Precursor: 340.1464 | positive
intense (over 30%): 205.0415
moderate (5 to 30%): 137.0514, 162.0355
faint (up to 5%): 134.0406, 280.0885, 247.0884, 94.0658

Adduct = [M+H]+
Formula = C19H18FN3O2
Fragments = 205.0415 C10H6FN2O2+, 162.0355 C9H5FNO+
Groups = amide; benzene ring; pyrazole; aryl fluoride
Smiles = CC(C)n1[nH]c(-c2ccc(F)cc2)c(C(=O)Nc2ccccc2)c1=O
Name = 5-(4-fluorophenyl)-3-oxo-N-phenyl-2-(propan-2-yl)-2,3-dihydro-1H-pyrazole-4-carboxamide
Instrument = Bruker timsTOF Pro 2
Collision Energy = 40 eV
Ccs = 183.5
